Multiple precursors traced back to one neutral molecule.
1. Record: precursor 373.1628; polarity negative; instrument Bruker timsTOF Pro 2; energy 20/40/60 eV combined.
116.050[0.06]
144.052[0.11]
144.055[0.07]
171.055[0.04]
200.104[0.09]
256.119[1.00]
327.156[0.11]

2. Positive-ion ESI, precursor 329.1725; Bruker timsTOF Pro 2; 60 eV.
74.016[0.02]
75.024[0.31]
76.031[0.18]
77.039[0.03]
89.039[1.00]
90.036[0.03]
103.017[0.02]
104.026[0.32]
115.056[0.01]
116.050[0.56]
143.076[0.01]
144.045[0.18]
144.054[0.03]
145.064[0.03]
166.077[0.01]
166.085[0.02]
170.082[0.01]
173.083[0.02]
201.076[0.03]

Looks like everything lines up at 328.1646 from 373.1628 as [M+HCOO]-, 328.1652 from 329.1725 as [M+H]+ neutral.
FORMULA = C16H20N6O2
FRAGMENTS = from the [M+H]+ precursor, 144.045 C9H6NO+, 116.050 C8H6N+, 89.039 C7H5+, 76.031 C6H4+, 75.024 C6H3+
SMILES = CCNC(=O)N1CCN(C(=O)c2ccc(-n3ccnn3)cc2)CC1
